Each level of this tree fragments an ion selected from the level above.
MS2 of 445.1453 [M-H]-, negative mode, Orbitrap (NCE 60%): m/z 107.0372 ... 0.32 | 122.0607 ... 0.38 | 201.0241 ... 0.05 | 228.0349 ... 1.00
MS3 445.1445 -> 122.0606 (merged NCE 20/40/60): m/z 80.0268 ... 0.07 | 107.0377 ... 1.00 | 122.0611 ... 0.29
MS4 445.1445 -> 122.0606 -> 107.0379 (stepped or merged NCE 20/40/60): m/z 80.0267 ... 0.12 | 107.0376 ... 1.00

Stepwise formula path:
C23H21N6O2S- -(C16H13N5OS)-> C7H8NO- -(CH3)-> C6H5NO-
FORMULA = C23H22N6O2S
SMILES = COc1cccc(NC(=O)C2CCN(c3nc4ccc(-c5cncnc5)nc4s3)CC2)c1
NAME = N-(3-METHOXYPHENYL)-1-[5-(PYRIMIDIN-5-YL)-[1,3]THIAZOLO[5,4-B]PYRIDIN-2-YL]PIPERIDINE-4-CARBOXAMIDE
